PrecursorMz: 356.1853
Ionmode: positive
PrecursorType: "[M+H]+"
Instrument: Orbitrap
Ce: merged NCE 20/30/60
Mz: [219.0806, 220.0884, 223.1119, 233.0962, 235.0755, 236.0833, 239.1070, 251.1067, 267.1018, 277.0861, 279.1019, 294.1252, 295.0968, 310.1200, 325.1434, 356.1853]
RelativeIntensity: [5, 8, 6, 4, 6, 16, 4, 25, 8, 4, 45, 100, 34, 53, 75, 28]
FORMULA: C21H25NO4
GROUPS: methoxy, tertiary amine, benzene ring
SMILES: COc1cc2c(cc1OC)-c1c(OC)c(OC)cc3c1C(C2)N(C)CC3
NAME: Glaucine
